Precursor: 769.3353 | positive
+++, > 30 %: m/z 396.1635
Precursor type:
[2M+Na]+
Molecular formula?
C16H22F3N5O2
Sum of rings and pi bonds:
7
Instrument:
Bruker timsTOF Pro 2
CE:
20 eV
CCS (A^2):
266.7
